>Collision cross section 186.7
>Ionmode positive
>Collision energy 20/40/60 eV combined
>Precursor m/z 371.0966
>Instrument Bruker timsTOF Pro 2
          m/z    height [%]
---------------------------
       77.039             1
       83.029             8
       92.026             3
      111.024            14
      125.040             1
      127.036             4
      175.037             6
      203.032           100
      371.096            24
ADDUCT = [M+H]+
NEUTRAL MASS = 370.0889
CANDIDATE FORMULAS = C15H13F3N4O4 (+1.2 ppm), C10H19F4N2O6P (-6.4 ppm), C15H18F4O4S (+8.5 ppm); 149 CHNOPSFCl formulas within 10 ppm
FORMULA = C15H13F3N4O4
SMILES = O=C(O)C1Cn2cnnc2CN1C(=O)c1ccc(OCC(F)(F)F)cc1
NAME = 7-[4-(2,2,2-trifluoroethoxy)benzoyl]-5H,6H,7H,8H-[1,2,4]triazolo[4,3-a]pyrazine-6-carboxylic acid
